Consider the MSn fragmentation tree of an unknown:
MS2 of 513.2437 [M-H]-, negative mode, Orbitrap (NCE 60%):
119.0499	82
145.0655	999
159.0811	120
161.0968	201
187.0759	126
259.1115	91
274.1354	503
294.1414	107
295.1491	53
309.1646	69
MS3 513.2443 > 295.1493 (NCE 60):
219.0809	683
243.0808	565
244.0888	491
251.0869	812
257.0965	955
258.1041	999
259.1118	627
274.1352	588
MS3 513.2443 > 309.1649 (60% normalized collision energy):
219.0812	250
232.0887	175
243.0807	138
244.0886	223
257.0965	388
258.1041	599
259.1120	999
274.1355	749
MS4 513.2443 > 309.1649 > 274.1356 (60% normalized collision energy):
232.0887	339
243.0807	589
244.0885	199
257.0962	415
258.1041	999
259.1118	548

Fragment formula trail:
C33H34FO4- -(C9H13FO4)-> C24H21-
1. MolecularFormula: C33H35FO4
2. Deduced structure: COc1ccc(F)c(-c2ccc(COc3cccc(C(CC(=O)O)C4CC4)c3)cc2C2=CCCC2(C)C)c1
